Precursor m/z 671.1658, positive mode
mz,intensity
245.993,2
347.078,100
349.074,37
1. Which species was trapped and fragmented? [2M+Na]+
2. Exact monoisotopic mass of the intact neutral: 324.0877
3. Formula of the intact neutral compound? C15H17ClN2O4
4. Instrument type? Bruker timsTOF Pro 2
5. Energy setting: stepped 20/40/60 eV
6. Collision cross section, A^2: 237.2
